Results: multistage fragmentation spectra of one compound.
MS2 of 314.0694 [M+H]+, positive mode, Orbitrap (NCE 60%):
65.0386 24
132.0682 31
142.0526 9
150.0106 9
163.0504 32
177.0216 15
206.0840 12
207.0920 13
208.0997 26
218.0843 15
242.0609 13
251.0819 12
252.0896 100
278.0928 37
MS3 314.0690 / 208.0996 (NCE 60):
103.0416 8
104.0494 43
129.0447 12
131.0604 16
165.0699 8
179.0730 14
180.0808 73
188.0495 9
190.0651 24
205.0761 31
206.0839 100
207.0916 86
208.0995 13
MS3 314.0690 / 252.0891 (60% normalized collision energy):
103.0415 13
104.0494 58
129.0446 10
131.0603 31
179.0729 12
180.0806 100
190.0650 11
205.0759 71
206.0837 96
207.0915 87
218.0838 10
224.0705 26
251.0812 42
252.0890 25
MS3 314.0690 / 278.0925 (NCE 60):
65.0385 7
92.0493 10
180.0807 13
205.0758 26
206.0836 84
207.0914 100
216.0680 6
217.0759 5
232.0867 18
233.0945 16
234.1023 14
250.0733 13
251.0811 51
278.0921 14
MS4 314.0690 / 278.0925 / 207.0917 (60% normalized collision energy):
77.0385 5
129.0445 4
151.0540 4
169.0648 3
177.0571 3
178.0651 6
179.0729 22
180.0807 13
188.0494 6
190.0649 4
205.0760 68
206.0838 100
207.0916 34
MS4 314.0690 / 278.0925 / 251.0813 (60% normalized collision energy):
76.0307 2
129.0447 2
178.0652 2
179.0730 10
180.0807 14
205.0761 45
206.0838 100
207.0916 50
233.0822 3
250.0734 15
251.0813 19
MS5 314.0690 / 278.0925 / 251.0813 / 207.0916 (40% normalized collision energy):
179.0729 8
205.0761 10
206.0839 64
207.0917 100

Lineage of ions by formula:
C16H13ClN3O2+, minus ClH gives C16H12N3O2+, minus CHN gives C15H11N2O2+, minus CO2 gives C14H11N2+
Formula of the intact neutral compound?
C16H12ClN3O2
Structure, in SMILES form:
Nc1c(-c2ccc(Cl)cc2)cnn1-c1ccc(C(=O)O)cc1
